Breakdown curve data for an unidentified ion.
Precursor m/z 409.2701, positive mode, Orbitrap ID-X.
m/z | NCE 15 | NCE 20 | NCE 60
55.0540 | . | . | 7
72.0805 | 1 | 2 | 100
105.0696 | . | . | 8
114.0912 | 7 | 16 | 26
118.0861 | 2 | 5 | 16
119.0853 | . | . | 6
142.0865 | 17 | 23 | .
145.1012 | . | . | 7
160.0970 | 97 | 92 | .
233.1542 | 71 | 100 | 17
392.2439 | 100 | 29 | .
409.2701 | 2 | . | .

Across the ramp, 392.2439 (C22H34NO5+) is the base peak at the low end and 72.0805 (C4H10N+) at the high end.
ADDUCT	[M+NH4]+
FRAGMENTS	392.2439 C22H34NO5+, 233.1542 C15H21O2+, 160.0970 C7H14NO3+, 142.0865 C7H12NO2+, 118.0861 C5H12NO2+, 114.0912 C6H12NO+, 72.0805 C4H10N+
FORMULA	C22H33NO5
CLASS	Naphthofurans
NP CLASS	Terpenoids / Sesquiterpenoids / Drimane sesquiterpenoids
SMILES	CC(=O)NC(C(=O)OC1CCC(C)(C)C2CC=C3C(=O)OCC3C12C)C(C)C
NAME	Berkedrimane A
